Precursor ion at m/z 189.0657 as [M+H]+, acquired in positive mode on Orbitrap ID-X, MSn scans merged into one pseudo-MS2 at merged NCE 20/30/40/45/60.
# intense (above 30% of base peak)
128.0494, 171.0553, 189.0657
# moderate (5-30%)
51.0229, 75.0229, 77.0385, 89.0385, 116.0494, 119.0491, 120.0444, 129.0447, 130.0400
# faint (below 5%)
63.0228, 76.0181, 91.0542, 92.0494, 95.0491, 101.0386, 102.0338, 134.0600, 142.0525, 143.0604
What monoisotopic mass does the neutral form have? 188.0586. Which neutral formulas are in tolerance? C10H8N2O2 (-0.8 ppm), C7H12ClF3 (+2.5 ppm), C5H9ClN6 (+3.7 ppm). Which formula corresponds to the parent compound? C10H8N2O2. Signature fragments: 77.0385 = phenyl. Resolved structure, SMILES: O=C(O)c1cnc2ccccc2c1N.
